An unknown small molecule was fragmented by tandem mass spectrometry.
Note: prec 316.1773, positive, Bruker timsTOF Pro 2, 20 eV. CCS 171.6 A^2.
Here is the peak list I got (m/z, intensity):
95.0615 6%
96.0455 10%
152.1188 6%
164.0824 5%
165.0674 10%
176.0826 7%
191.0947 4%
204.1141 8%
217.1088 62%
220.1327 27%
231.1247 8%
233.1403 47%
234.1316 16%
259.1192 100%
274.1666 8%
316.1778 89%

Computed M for [M+H]+: 316.1773 - 1.0073 = 315.1700
Mass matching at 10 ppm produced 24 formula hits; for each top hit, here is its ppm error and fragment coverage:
C16H21N5O2 +1.6 ppm, 95%
C14H26N3O3P -3.7 ppm, 91%
C11H22ClN9 +4.3 ppm, 92%
C14H20F3N5 +9.3 ppm, 88%
The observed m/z 96.0455 matches C5H6NO+, which is contained in C16H21N5O2 and absent from C11H22ClN9.
The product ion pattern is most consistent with C16H21N5O2 (mass error +1.6 ppm, RDBE 9).
Sub-formulas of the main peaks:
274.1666 C14H20N5O+, loss of C2H2O
259.1192 C13H15N4O2+, loss of C3H7N
233.1403 C12H17N4O+, loss of C4H5NO
217.1088 C11H13N4O+, loss of C5H9NO
204.1141 C11H14N3O+, loss of C5H8N2O
165.0674 C8H9N2O2+, loss of C8H13N3
96.0455 C5H6NO+, loss of C11H16N4O
Give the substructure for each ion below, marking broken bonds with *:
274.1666 *C(NCc1cc(C)no1)C(c1ccnn1C)N(*)C1CC1
259.1192 *C(=O)CC(NCc1cc(C)no1)C(*)c1ccnn1C
233.1403 *CNC1CC(=O)N(C2CC2)C1c1ccnn1C
217.1088 *NC1CC(=O)N(C2CC2)C1c1ccnn1C
The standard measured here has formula C16H21N5O2 and structure C1(NCc2cc(C)no2)CC(=O)N(C2CC2)C1c1ccnn1C.
